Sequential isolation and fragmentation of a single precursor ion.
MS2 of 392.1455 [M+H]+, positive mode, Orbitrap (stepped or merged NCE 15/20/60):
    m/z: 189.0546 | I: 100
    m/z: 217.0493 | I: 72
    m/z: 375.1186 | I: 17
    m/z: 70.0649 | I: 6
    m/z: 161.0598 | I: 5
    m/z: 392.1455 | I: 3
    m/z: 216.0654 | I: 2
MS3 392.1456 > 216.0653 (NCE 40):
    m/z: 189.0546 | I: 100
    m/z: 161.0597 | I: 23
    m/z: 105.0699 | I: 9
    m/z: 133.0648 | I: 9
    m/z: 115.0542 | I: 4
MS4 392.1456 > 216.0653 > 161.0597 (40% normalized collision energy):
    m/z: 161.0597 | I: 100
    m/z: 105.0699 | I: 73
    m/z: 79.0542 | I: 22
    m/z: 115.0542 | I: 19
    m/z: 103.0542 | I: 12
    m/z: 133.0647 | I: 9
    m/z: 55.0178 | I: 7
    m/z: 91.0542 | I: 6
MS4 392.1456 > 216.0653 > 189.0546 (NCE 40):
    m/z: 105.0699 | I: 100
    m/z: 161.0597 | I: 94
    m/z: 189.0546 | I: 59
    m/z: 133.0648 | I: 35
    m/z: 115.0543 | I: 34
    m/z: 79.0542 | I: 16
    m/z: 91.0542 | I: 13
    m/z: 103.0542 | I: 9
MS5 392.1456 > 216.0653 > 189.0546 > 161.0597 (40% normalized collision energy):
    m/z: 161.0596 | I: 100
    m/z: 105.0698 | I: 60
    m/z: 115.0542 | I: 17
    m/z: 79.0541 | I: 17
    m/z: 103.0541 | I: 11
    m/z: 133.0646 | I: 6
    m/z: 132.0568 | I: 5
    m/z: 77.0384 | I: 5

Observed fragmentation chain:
C18H22N3O7+ -(C6H12N2O4)-> C12H10NO3+ -(C2HNO)-> C10H9O2+
C18H22N3O7+ -(C6H12N2O4)-> C12H10NO3+ -(CHN)-> C11H9O3+ -(CO)-> C10H9O2+
- What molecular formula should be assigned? C18H21N3O7
- Inferred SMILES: Cc1c(CC(=O)NC(CCCNC(N)=O)C(=O)O)c(=O)oc2cc(O)ccc12
- Any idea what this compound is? EiM07-20341
